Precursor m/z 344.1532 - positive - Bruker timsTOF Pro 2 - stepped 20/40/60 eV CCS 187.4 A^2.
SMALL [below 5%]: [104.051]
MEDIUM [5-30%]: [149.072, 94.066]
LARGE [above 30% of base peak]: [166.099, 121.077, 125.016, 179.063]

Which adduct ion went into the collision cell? [M+H]+
Formulas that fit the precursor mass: C11H24Cl2FN7 (+1.4 ppm), C19H22ClN3O (+2.3 ppm), C14H22FN5O2S (-5.5 ppm), C12H18F5N5O (+8.1 ppm); 49 CHNOPSFCl formulas within 10 ppm
Anyone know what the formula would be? C19H22ClN3O
Assigned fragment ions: 179.063 C11H12Cl+; 125.016 C7H6Cl+; 104.051 C7H6N+; 94.066 C6H8N+
How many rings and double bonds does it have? 10
Groups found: amide, benzene ring, imidazole, aryl chloride
Identify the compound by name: N-[1-(4-chlorophenyl)cyclopentyl]-4,5,6,7-tetrahydro-1H-1,3-benzodiazole-4-carboxamide
Translate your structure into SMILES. c1cc(Cl)ccc1C1(NC(=O)C2CCCc3[nH]cnc32)CCCC1
